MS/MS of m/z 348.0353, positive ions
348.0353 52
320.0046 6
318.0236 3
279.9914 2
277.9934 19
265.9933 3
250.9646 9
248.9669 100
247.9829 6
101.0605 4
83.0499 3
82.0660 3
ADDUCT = [M+H]+
FORMULA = C15H14BrN3O2
PRECURSOR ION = C15H15BrN3O2+
NEUTRAL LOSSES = C2H4 (ethylene) to 320.0046
SMILES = O=C(c1ccn(-c2cccc(Br)c2)n1)N1CCC12COC2
NAME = 1-[1-(3-bromophenyl)-1H-pyrazole-3-carbonyl]-6-oxa-1-azaspiro[3.3]heptane
INSTRUMENT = Bruker timsTOF Pro 2
COLLISION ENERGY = 20 eV
CCS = 172.3
